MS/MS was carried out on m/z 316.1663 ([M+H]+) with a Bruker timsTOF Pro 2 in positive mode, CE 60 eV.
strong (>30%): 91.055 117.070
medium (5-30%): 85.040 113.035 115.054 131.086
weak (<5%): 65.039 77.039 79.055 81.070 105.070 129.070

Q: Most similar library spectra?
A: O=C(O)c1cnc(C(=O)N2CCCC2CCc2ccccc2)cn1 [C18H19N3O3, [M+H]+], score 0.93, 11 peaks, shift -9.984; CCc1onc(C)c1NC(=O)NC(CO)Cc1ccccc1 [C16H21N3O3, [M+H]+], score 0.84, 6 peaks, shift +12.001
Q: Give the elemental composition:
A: C17H21N3O3
Q: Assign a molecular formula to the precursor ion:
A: C17H22N3O3+
Q: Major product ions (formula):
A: 131.086 C10H11+, 117.070 C9H9+, 115.054 C9H7+, 113.035 C4H5N2O2+, 105.070 C8H9+, 91.055 C7H7+, 85.040 C3H5N2O+, 65.039 C5H5+
Q: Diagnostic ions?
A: 91.055 = benzyl/tropylium; 77.039 = phenyl
Q: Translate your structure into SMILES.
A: O=C1CNC(=O)N1CC(=O)N1CCCC1CCc1ccccc1
